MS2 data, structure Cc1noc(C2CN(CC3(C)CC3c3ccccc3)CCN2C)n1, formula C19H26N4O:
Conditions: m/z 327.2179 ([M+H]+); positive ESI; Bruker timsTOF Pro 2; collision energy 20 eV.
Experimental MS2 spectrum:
[99.0928,0.11] "C5H11N2+", [117.0707,0.06] "C9H9+", [145.1018,1.00] "C11H13+", [243.1861,0.42] "C16H23N2+", [327.2194,0.15] "C19H27N4O+"
CCS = 178.4
